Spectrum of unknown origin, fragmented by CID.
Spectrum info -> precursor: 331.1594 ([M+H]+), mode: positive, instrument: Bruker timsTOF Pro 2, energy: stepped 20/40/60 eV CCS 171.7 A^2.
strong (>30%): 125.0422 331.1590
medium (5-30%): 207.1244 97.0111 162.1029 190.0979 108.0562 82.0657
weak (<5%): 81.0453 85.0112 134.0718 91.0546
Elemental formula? C17H22N4OS
Please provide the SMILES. CC(C)(NC(=O)C1CCN(c2cnccn2)CC1)c1cccs1
